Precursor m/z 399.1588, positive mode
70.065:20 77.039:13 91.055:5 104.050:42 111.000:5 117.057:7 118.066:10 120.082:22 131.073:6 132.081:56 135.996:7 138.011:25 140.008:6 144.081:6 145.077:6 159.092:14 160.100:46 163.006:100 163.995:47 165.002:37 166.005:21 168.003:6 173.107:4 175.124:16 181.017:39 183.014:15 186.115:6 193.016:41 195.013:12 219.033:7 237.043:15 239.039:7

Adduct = [M+H]+
Formula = C21H23ClN4O2
Fragments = 163.006 C8H4ClN2+; 160.100 C10H12N2+; 132.081 C9H10N+
Name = 6-chloro-3-[2-hydroxy-3-(4-phenylpiperazin-1-yl)propyl]-3,4-dihydroquinazolin-4-one
Smiles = O=c1c2cc(Cl)ccc2ncn1CC(O)CN1CCN(c2ccccc2)CC1
Instrument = Bruker timsTOF Pro 2
Collision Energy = 60 eV
Ccs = 197.8
